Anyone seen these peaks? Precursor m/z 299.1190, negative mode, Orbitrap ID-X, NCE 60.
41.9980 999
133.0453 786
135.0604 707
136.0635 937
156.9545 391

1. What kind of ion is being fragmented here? [M-H]-
2. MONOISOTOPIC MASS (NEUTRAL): 300.1274
3. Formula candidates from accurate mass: C12H17F5N2O (+0.6 ppm), C9H21FN4O4S (-1.6 ppm), C14H21ClF4 (-1.7 ppm), C17H17FN2O2 (-3.8 ppm), C11H25ClN2O3S (-3.9 ppm); 19 CHNOPSFCl formulas within 5 ppm
4. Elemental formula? C17H17FN2O2
5. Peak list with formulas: 136.0635 C7H8N2O-, 135.0604 C9H8F-, 133.0453 C9H6F-, 41.9980 CNO-
6. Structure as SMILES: O=C(Nc1noc2c1CCCC2)C1CC1c1ccc(F)cc1
